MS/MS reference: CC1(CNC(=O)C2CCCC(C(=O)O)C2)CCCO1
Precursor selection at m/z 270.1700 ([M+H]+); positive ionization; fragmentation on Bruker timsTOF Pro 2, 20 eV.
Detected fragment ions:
<81.070, 91>; <98.097, 90>; <99.081, 400>
<109.065, 72>; <116.107, 327>; <126.090, 22>
<127.076, 131>; <154.086, 326>; <155.071, 214>
<166.087, 38>; <172.097, 46>; <234.149, 157>
<252.160, 999>; <270.170, 728>
CCS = 159.7
